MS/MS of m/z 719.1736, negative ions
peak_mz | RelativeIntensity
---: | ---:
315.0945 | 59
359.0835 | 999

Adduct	[2M-H]-
Neutral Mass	360.0911
Formula	C15H21ClN2O4S
Instrument	Bruker timsTOF Pro 2
Collision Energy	40 eV
Ccs	257.7
